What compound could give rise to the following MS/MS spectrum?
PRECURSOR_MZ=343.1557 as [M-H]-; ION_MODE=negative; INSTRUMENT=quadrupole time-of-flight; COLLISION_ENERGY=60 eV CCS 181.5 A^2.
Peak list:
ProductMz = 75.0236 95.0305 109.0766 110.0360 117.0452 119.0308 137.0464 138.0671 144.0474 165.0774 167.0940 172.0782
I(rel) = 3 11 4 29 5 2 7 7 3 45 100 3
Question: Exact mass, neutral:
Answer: 344.1649
Question: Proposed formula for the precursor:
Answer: C18H20FN4O2-
Question: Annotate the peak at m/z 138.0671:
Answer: C6H8N3O-
Question: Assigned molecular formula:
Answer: C18H21FN4O2
Question: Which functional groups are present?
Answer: amide; benzene ring; piperidine; aryl fluoride
Question: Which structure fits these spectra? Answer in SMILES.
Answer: O=C(N1CCCC(c2nc(=O)[nH][nH]2)C1)C1(Cc2ccccc2F)CC1
